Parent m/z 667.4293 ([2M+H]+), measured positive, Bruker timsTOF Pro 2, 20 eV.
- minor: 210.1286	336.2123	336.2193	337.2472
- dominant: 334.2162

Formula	C20H28FNO2
Precursor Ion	C40H57F2N2O4+
Groups	amide, benzene ring, aryl fluoride
Smiles	C(CC1CCCC1)C(=O)NCC1(c2cccc(F)c2)CCOCC1
